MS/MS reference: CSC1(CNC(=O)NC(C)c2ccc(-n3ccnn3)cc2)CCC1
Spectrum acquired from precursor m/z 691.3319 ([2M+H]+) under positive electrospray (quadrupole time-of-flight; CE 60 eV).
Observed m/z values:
84.0808|8 C5H10N+,104.0628|22 C8H8+,115.0579|86 C6H11S+,132.0853|8 C6H14NS+,144.0815|100,
172.0875|64 C10H10N3+,215.0935|79 C11H11N4O+
Collision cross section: 263.5
